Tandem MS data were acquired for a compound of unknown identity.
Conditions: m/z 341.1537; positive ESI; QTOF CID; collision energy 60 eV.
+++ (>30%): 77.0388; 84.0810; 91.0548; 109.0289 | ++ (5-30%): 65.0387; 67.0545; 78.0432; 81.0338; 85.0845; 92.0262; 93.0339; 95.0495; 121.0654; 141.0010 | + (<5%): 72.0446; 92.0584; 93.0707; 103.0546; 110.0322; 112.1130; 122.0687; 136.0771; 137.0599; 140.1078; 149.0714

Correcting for [M+H]+, the parent compound comes out at 341.1537 - 1.0073 = 340.1464 Da.
Got 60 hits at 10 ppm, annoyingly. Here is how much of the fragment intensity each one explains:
C15H22FN4O2P -0.1 ppm, 97%
C14H18F2N6O2 +1.5 ppm, 94%
C11H19F3N6O3 -1.9 ppm, 92%
C16H24N2O4S +2.2 ppm, 98%
C10H25N6O3PS +5.2 ppm, 96%
Result: C16H24N2O4S explains the most MS/MS signal at +2.2 ppm, RDBE 6.
Observed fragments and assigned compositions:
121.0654 C8H9O+, loss of C8H16N2O3S
91.0548 C7H7+, loss of C9H18N2O4S
84.0810 C5H10N+, loss of C11H15NO4S
77.0388 C6H5+, loss of C10H20N2O4S; phenyl
65.0387 C5H5+, loss of C11H20N2O4S
Cleavage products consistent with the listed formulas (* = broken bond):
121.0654 *c1ccc(OCC)cc1
84.0810 *NC1(*)CCCC1
77.0388 *c1ccc(*)cc1
65.0387 *C1(*)CCCC1
Compound: CCNC(=O)C1(NS(=O)(=O)c2ccc(OCC)cc2)CCCC1; Formula: C16H24N2O4S
